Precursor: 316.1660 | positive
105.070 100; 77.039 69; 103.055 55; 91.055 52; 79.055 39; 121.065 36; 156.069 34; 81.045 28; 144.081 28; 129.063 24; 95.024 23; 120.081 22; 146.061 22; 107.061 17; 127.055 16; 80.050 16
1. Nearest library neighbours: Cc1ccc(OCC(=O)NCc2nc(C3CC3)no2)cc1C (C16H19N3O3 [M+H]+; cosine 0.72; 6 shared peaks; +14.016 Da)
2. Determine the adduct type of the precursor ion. [M+H]+
3. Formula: C17H21N3O3
4. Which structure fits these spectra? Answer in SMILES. O=C(NCc1cccc(CO)c1)C1CCCOC1c1cn[nH]c1
5. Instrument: Bruker timsTOF Pro 2
6. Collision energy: 60 eV
7. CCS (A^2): 169.6
